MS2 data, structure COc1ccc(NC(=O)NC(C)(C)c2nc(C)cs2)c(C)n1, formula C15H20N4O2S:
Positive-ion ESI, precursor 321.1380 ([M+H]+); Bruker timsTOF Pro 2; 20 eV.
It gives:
strong (>30%): 140.054 165.066
medium (5-30%): 157.080 182.093
weak (<5%): 139.087 183.059
